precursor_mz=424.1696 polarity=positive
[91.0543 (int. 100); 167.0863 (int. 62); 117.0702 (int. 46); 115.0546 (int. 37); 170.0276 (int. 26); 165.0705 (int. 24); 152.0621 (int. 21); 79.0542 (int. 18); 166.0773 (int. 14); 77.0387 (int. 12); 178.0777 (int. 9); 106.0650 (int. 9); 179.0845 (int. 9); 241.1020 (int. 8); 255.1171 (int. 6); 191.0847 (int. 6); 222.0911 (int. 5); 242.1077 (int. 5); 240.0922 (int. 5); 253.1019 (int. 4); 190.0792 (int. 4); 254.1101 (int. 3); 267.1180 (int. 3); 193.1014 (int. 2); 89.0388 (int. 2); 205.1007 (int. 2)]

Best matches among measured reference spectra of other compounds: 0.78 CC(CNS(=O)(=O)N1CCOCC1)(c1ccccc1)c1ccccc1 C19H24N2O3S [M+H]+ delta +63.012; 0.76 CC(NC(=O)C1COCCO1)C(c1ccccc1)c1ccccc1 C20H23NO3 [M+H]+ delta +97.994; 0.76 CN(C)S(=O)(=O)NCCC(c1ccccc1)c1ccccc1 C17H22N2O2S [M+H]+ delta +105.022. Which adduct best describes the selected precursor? [M+H]+. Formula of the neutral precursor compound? C23H25N3O3S. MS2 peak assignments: 170.0276 C7H8NO2S+, 167.0863 C13H11+, 117.0702 C9H9+, 115.0546 C9H7+, 91.0543 C7H7+. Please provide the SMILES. NS(=O)(=O)c1cccc(CNC(=O)NCCC(c2ccccc2)c2ccccc2)c1. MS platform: Bruker timsTOF Pro 2. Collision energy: 60 eV. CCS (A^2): 198.3.
